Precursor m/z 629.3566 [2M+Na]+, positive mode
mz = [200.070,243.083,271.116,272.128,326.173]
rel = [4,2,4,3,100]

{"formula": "C18H25NO3", "precursor_ion": "C36H50N2NaO6+", "fragments": "326.173 C18H25NNaO3+, 272.128 C16H18NO3+, 200.070 C12H10NO2+", "rdbe": "7", "smiles": "O=C(CCC1CCCO1)NCc1ccccc1OCC1CC1", "instrument": "Bruker timsTOF Pro 2", "collision_energy": "60 eV", "ccs": "251.2"}
